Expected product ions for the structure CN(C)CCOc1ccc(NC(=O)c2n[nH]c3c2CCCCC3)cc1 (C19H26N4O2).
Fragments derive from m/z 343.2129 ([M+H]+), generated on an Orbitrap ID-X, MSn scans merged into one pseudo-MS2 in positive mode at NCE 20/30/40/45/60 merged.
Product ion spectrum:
**high (over 30%)** 163.0865 [C9H11N2O+], 343.2130 [C19H27N4O2+], 135.0915 [C8H11N2+], 181.0972, 72.0807 [C4H10N+]
**mid (5 to 30%)** 181.1336 [C10H17N2O+], 44.0495 [C2H6N+], 80.0494 [C5H6N+], 108.0806 [C7H10N+], 91.0541 [C7H7+], 93.0572 [C6H7N+], 81.0446 [C4H5N2+]
